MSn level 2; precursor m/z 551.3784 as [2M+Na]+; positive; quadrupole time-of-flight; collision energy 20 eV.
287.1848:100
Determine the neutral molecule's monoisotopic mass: 264.1950
Molecular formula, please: C14H24N4O
Note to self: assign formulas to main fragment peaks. 287.1848 C14H24N4NaO+
Determine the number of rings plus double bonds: 5
